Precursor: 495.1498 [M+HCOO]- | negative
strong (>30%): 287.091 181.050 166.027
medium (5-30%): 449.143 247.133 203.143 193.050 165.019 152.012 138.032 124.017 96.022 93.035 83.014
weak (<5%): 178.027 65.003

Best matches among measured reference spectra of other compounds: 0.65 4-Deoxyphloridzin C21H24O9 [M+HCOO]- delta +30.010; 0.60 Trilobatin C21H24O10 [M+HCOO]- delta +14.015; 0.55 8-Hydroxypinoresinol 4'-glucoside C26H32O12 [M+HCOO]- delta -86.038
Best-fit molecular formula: C22H26O10
Parent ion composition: C23H27O12-
What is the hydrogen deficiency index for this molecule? 10
Compound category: Phenylpropanoids and polyketides > Flavonoids > Flavonoid glycosides
Natural-product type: Shikimates and Phenylpropanoids; Flavonoids; Chalcones
Functional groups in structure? ketone, phenol, alcohol, methoxy, glycoside, benzene ring
What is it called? 4-Methoxyphlorizin
Propose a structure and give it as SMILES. COc1ccc(CCC(=O)c2c(O)cc(O)cc2OC2OC(CO)C(O)C(O)C2O)cc1
Which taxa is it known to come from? Iryanthera sagotiana
Instrument: Orbitrap ID-X, MSn scans merged into one pseudo-MS2
Energy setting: stepped or merged NCE 15/20/40/60
